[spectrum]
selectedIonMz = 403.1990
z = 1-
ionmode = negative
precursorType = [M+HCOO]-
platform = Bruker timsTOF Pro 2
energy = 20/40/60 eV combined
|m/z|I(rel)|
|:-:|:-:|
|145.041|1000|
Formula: C19H26N4O3
Smiles: CCN(CC(=O)NC(C)(C)C)C(=O)CCn1ncc(=O)c2ccccc21
